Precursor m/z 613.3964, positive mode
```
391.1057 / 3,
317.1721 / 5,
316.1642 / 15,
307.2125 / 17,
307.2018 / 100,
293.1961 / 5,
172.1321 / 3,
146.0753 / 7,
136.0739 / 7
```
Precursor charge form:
[2M+H]+
State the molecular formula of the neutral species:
C17H26N2O3
PRECURSOR_FORMULA:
C34H53N4O6+
Fragment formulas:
307.2018 C17H27N2O3+, 136.0739 C8H10NO+
Count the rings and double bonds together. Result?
6
SMILES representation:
C1CC2(CO1)CN(C(=O)c1cc[nH]c1C(C)C)CC(CC)O2
MS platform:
Bruker timsTOF Pro 2
Energy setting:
40 eV
Collision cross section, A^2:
237.1
